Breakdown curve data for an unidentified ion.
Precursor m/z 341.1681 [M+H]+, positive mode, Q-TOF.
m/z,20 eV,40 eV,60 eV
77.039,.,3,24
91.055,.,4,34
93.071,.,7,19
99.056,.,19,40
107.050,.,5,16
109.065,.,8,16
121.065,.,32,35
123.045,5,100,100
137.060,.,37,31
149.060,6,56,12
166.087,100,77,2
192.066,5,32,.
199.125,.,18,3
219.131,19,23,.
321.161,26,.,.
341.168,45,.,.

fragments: 321.161 C17H22FN2O3+; 219.131 C10H17F2N2O+; 192.066 C10H10NO3+; 149.060 C9H9O2+; 123.045 C7H7O2+; 109.065 C7H9O+; 99.056 C4H7N2O+
formula: C17H22F2N2O3
name: N-[(2,2-difluorocyclohexyl)methyl]-8-hydroxy-2,3,4,5-tetrahydro-1,4-benzoxazepine-4-carboxamide
smiles: O=C(NCC1CCCCC1(F)F)N1CCOc2cc(O)ccc2C1
